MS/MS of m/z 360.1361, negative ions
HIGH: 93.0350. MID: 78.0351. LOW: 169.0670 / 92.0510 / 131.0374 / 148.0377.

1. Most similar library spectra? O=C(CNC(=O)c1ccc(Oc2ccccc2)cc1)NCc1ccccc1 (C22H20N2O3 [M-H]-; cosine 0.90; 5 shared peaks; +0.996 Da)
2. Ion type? [M-H]-
3. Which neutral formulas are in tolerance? C21H19N3O3 (+2.0 ppm), C14H29Cl2NO5 (+3.0 ppm), C11H25F2N5O2S2 (+4.4 ppm), C14H27F3NO2PS (-5.1 ppm); 83 CHNOPSFCl formulas within 10 ppm
4. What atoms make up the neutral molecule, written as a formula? C21H19N3O3
5. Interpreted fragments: 169.0670 C12H9O-, 131.0374 C8H5NO-, 93.0350 C6H5O-, 92.0510 C6H6N-, 78.0351 C5H4N-
6. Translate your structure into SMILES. N(CC(=O)NCc1ccncc1)C(=O)c1ccc(Oc2ccccc2)cc1
7. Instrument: Bruker timsTOF Pro 2
8. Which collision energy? 60 eV
9. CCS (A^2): 195.9
